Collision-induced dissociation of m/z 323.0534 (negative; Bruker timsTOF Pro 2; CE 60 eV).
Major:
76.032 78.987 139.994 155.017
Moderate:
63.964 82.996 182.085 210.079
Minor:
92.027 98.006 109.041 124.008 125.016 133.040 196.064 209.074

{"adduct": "[M-H]-", "candidate_formulas": "C14H16N2O3S2 (+1.4 ppm), C11H15ClF2N4OS (-5.1 ppm), C14H11ClF2N4O (+5.3 ppm); 92 CHNOPSFCl formulas within 10 ppm", "formula": "C14H16N2O3S2", "groups": "amide; sulfone; benzene ring; thiazole", "smiles": "Cc1nc(C(C)NC(=O)c2ccc(S(C)(=O)=O)cc2)cs1"}
